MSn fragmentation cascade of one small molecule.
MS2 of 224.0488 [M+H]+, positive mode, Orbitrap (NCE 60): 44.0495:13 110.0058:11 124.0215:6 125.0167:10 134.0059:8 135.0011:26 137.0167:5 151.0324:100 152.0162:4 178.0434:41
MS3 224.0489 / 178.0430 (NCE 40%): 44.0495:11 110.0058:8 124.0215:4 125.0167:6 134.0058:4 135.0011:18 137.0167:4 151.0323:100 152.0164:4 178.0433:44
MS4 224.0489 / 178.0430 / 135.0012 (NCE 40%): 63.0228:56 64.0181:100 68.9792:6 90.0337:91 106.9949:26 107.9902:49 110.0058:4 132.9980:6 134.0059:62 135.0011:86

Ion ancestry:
C9H10N3O2S+, minus CH2O2 gives C8H8N3S+, minus C2H5N gives C6H3N2S+
formula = C9H9N3O2S
smiles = CC(Nc1ncnc2sccc12)C(=O)O
